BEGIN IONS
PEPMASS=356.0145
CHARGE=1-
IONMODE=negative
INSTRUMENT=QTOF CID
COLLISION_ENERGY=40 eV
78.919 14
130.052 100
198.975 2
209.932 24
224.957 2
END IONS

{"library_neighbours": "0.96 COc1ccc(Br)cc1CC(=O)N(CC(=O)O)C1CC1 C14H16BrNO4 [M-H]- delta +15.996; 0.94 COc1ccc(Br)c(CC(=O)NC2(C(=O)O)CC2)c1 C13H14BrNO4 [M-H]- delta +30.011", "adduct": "[M-H]-", "neutral_mass": "357.0212", "formula": "C14H16BrNO5", "precursor_ion": "C14H15BrNO5-", "fragments": "209.932 C8H3BrO2-, 130.052 C5H8NO3-, 78.919 Br-", "smiles": "C(=O)(Cc1cc(Br)ccc1OC)N1CCOCC1C(=O)O"}
